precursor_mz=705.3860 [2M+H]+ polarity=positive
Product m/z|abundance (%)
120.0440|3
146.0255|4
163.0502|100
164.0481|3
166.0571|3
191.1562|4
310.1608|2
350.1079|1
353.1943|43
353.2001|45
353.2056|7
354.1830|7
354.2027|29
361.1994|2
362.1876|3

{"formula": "C20H24N4O2", "smiles": "Cc1cccc(N2CCN(C(=O)c3ccc(NC(N)=O)cc3)CC2)c1C", "instrument": "Bruker timsTOF Pro 2", "collision_energy": "40 eV", "ccs": "287.5"}
